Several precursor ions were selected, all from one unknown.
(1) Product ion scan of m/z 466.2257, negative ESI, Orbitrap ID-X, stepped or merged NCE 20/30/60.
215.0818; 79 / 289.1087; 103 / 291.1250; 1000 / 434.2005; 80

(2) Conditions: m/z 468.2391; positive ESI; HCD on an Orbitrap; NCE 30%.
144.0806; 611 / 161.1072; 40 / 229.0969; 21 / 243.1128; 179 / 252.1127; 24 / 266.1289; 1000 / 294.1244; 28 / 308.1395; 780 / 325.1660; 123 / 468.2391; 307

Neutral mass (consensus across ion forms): 467.2330 from 466.2257 as [M-H]-; 467.2318 from 468.2391 as [M+H]+
Neutral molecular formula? C28H29N5O2. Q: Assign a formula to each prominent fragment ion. from the [M-H]- precursor, 434.2005 C27H24N5O-, 291.1250 C17H15N4O-, 289.1087 C17H13N4O-, 215.0818 C12H11N2O2-. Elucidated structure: n1c(OC)c(CCC(=O)NCCc2c[nH]c3ccccc23)c(C)c2c(C)nn(-c3ccccc3)c12. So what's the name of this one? N-[2-(1H-INDOL-3-YL)ETHYL]-3-{6-METHOXY-3,4-DIMETHYL-1-PHENYL-1H-PYRAZOLO[3,4-B]PYRIDIN-5-YL}PROPANAMIDE.
